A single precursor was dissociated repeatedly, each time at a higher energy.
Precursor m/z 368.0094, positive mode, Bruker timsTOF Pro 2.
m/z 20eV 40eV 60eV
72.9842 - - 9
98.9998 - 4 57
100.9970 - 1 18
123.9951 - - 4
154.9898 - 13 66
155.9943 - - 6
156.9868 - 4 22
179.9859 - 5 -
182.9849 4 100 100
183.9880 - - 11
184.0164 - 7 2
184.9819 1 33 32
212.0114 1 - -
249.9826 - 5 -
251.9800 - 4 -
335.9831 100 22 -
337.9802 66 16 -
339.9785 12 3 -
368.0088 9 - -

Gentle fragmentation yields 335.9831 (C15H8Cl2NO4+) as the main ion, while stronger fragmentation makes 182.9849 (C8H4ClO3+) the main ion.
Q: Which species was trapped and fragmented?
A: [M+H]+
Q: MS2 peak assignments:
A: 335.9831 C15H8Cl2NO4+, 182.9849 C8H4ClO3+, 154.9898 C7H4ClO2+, 98.9998 C5H4Cl+
Q: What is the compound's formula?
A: C16H11Cl2NO5
Q: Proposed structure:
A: COC(=O)c1cc(NC(=O)c2cc(Cl)c3c(c2)OCO3)ccc1Cl
